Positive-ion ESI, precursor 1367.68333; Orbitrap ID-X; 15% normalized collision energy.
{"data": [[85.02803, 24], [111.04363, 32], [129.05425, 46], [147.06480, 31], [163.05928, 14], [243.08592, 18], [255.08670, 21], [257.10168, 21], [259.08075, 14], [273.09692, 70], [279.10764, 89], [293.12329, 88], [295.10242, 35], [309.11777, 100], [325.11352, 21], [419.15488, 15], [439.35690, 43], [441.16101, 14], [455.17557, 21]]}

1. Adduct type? [M+H]+
2. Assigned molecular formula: C65H106O30
3. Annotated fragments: 309.11777 C12H21O9+, 295.10242 C11H19O9+, 293.12329 C12H21O8+, 279.10764 C11H19O8+, 273.09692 C12H17O7+, 147.06480 C6H11O4+, 129.05425 C6H9O3+, 111.04363 C6H7O2+
4. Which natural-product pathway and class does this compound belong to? Terpenoids > Triterpenoids
5. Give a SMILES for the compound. CC1OC(OC2C(CO)OC(OCC3OC(OC(=O)C45CCC(C)(C)CC4C4=CCC6C7(C)CCC(OC8OCC(OC9OC(CO)C(O)C(O)C9O)C(O)C8OC8OC(C)C(O)C(O)C8O)C(C)(C)C7CCC6(C)C4(C)CC5)C(O)C(O)C3O)C(O)C2O)C(O)C(O)C1O
6. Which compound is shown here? Hederacolchiside E
7. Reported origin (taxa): Hedera colchica
